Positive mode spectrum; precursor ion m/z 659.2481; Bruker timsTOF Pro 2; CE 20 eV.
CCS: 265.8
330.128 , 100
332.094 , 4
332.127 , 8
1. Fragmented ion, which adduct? [2M+H]+
2. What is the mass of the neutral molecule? 329.1198
3. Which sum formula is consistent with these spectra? C17H19N3O2S
4. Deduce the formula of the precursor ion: C34H39N6O4S2+
